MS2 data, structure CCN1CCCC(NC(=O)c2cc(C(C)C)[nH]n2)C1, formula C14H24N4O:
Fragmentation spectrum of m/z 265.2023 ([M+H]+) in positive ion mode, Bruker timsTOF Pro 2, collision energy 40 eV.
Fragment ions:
large (>30%): 112.1131, 84.0818 | medium (5-30%): 137.0718 | small (<5%): 110.0972, 82.0659
Collision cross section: 170.7
